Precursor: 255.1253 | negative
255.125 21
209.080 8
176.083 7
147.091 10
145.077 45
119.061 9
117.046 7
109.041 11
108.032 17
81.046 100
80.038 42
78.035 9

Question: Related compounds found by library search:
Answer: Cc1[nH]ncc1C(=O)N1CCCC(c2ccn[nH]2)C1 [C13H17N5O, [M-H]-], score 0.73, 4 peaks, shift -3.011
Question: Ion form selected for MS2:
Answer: [M-H]-
Question: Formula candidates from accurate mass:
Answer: C6H18ClFN8 (-0.5 ppm), C14H16N4O (+0.6 ppm), C13H21ClN2O (-6.5 ppm), C8H18F2N4O3 (-8.3 ppm); 14 CHNOPSFCl formulas within 10 ppm
Question: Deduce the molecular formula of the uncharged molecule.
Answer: C14H16N4O
Question: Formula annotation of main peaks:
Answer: 145.077 C9H9N2-; 81.046 C4H5N2-; 80.038 C4H4N2-
Question: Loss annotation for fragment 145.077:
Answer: C5H6N2O
Question: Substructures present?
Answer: amide; pyridine; pyrrolidine; imidazole
Question: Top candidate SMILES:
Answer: Cc1nc(C(=O)N2CCCC2c2cccnc2)c[nH]1
Question: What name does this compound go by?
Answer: 3-[1-(2-methyl-1H-imidazole-4-carbonyl)pyrrolidin-2-yl]pyridine
Question: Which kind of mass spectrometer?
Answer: Bruker timsTOF Pro 2
Question: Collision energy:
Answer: 40 eV
Question: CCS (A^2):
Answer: 163.7
